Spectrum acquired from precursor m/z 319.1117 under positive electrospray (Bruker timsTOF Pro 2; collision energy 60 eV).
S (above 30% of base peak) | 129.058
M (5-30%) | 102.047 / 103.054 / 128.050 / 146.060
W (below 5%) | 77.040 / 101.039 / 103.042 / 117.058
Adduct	[M+H]+
Neutral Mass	318.1038
Formula	C16H18N2O3S
Rdbe	9
Groups	sulfonamide, benzene ring, pyridine, pyrrolidine
Smiles	C1N(S(=O)(=O)c2cccc3ccncc23)CCC12CCOC2
